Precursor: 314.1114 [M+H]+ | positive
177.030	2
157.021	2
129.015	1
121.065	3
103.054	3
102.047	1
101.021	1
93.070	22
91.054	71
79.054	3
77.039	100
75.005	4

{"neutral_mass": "313.1038", "candidate_formulas": "C14H14F3N3O2 (+1.0 ppm), C17H13F2N3O (+4.6 ppm), C8H16F5N3O4 (-6.3 ppm); 46 CHNOPSFCl formulas within 10 ppm", "formula": "C14H14F3N3O2", "fragments": "121.065 C8H9O+; 103.054 C8H7+; 93.070 C7H9+; 91.054 C7H7+; 77.039 C6H5+", "diagnostic_ions": "91.054 = benzyl/tropylium, 77.039 = phenyl", "groups": "amide, alcohol, benzene ring, pyrazole, trifluoromethyl", "smiles": "Cc1c(C(F)(F)F)n[nH]c1C(=O)NCc1ccc(CO)cc1", "instrument": "Bruker timsTOF Pro 2", "collision_energy": "60 eV", "ccs": "170.9"}
